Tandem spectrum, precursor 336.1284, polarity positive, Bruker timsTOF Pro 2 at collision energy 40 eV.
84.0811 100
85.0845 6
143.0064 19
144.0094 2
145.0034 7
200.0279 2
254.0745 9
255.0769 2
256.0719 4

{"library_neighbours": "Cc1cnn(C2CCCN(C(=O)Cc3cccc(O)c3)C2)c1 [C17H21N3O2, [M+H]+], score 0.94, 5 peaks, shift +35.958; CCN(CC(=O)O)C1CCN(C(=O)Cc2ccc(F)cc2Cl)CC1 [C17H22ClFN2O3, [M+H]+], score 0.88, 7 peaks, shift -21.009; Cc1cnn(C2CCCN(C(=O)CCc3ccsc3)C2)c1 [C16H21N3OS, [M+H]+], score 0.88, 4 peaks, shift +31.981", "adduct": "[M+H]+", "neutral_mass": "335.1201", "formula": "C17H19ClFN3O", "smiles": "c1ccc(F)c(CC(=O)N2CCCC(n3cc(C)cn3)C2)c1Cl"}
